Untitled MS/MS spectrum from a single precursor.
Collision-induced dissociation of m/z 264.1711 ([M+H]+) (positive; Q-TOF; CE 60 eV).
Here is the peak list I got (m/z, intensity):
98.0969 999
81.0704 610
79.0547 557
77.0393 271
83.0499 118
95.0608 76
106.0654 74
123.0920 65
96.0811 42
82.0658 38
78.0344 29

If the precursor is [M+H]+, then M = 264.1711 - 1.0073 = 263.1638 Da.
Filtering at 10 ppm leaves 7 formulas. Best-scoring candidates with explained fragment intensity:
C7H21N9S -0.9 ppm, 83%
C14H21N3O2 +1.7 ppm, 100%
C7H18FN9O +7.6 ppm, 96%
Most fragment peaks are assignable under C14H21N3O2, so it is kept (+1.7 ppm, RDBE 6).
Sub-formulas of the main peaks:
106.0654 C7H8N+, loss of C7H14N2O2
98.0969 C6H12N+, loss of C8H10N2O2
95.0608 C5H7N2+, loss of C9H15NO2
83.0499 C5H7O+, loss of C9H15N3O
81.0704 C6H9+, loss of C8H13N3O2
79.0547 C6H7+, loss of C8H15N3O2
77.0393 C6H5+, loss of C8H17N3O2
Fragment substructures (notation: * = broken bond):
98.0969 *NC1(*)CCCCC1
81.0704 *C1(*)CCCCC1
79.0547 *C1(*)CCCCC1
Confirmed: CC(=O)NC1(c2noc(C3CC3C)n2)CCCCC1 (C14H21N3O2).
